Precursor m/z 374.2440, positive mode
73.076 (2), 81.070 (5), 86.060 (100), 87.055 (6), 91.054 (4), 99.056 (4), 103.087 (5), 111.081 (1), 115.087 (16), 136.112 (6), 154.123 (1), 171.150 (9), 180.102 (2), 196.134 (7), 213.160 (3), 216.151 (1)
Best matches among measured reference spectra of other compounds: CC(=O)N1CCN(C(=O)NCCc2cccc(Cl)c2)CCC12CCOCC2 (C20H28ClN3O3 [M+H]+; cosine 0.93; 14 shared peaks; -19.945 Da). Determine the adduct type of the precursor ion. [M+H]+. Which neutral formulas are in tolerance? C21H31N3O3 (+0.5 ppm), C19H33F2N3S (+1.1 ppm), C18H35N3O3S (-8.5 ppm); 28 CHNOPSFCl formulas within 10 ppm. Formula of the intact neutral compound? C21H31N3O3. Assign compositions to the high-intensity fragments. 196.134 C11H18NO2+; 171.150 C9H19N2O+; 136.112 C9H14N+; 115.087 C5H11N2O+; 86.060 C4H8NO+. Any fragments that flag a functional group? 91.054 = benzyl/tropylium. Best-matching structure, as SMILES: CC(=O)N1CCN(C(=O)NCCCc2ccccc2)CCC12CCOCC2. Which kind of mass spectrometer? Bruker timsTOF Pro 2. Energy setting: 40 eV. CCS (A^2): 184.2.
